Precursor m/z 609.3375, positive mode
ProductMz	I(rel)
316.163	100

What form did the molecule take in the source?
[2M+Na]+
What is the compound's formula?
C15H23N3O3
Assign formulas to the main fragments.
316.163 C15H23N3NaO3+
Instrument:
Bruker timsTOF Pro 2
Energy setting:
stepped 20/40/60 eV
CCS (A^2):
236.2
